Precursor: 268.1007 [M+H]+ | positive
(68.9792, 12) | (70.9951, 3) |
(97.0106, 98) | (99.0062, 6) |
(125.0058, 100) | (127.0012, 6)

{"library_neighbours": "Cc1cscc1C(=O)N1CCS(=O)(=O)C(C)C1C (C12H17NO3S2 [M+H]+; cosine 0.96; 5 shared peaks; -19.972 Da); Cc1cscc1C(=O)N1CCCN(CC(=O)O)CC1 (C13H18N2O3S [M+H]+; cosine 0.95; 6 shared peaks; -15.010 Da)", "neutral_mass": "267.0929", "formula": "C13H17NO3S", "fragments": "125.0058 C6H5OS+; 97.0106 C5H5S+", "smiles": "Cc1cscc1C(=O)N(CC(C)C(=O)O)C1CC1", "instrument": "Bruker timsTOF Pro 2", "collision_energy": "60 eV", "ccs": "154.8"}
